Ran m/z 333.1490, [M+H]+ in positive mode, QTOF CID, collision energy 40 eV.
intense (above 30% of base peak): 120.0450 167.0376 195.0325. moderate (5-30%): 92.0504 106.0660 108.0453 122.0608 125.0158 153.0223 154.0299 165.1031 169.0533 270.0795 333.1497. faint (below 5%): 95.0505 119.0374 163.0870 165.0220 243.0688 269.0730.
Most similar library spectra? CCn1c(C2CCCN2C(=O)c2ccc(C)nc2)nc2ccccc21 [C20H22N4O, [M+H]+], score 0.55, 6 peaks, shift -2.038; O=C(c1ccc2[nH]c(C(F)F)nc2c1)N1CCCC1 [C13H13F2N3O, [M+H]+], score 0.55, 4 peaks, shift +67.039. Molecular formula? C17H21ClN4O. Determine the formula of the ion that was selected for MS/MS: C17H22ClN4O+. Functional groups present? amide, tertiary amine, aniline nitrogen, benzene ring, pyridine, aryl chloride. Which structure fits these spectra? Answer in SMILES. CN(C)Cc1ccc(C(=O)Nc2cccc(Cl)c2N(C)C)cn1.
